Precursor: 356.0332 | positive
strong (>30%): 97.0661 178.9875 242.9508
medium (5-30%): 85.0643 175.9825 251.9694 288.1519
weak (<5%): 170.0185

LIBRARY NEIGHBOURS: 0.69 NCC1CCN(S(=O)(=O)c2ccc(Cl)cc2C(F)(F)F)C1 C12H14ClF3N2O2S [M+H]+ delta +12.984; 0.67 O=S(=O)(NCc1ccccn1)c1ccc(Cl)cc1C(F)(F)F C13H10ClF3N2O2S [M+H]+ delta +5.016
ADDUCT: [M+H-H2O]+
NEUTRAL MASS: 373.0362
CANDIDATE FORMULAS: C13H15ClF3NO4S (+0.7 ppm), C13H21Cl2NO3S2 (+6.7 ppm), C14H5F6N5O (-9.0 ppm); 162 CHNOPSFCl formulas within 10 ppm
FORMULA: C13H15ClF3NO4S
FRAGMENTS: 251.9694 C8H5ClF2NO2S+; 242.9508 C7H3ClF3O2S+; 178.9875 C7H3ClF3+; 97.0661 C6H9O+; 85.0643 C5H9O+
SMILES: CC1OCCC1(O)CNS(=O)(=O)c1ccc(Cl)cc1C(F)(F)F
INSTRUMENT: Bruker timsTOF Pro 2
COLLISION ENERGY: 40 eV
CCS: 167.4
